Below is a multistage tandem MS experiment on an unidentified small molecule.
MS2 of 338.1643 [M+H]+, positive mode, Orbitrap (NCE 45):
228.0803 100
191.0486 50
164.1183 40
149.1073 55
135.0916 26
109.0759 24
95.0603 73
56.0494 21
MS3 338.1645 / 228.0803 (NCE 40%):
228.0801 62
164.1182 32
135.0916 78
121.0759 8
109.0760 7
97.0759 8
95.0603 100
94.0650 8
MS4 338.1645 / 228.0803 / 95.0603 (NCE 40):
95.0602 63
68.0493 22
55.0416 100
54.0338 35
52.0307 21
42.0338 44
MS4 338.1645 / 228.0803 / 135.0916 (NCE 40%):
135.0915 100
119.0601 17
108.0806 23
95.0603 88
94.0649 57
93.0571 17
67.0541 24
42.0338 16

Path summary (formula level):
C15H24N5O2S+, minus C6H10N2 gives C9H14N3O2S+, minus C4H7NO2S gives C5H7N2+
C15H24N5O2S+, minus C6H10N2 gives C9H14N3O2S+, minus CH3NO2S gives C8H11N2+
formula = C15H23N5O2S
smiles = CCn1cc(S(=O)(=O)N2CCCC(c3ccn(C)n3)C2)nc1C
